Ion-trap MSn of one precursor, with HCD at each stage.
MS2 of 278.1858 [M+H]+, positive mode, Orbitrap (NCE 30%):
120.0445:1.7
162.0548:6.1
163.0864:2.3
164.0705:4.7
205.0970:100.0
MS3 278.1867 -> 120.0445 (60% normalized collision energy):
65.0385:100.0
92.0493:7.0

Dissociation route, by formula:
C15H24N3O2+ -(C8H18N2O)-> C7H6NO+
Q: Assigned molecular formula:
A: C15H23N3O2
Q: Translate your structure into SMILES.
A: CCN(CC)CCNC(=O)c1ccc(NC(C)=O)cc1
Q: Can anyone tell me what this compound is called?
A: N-Acetylprocainamide
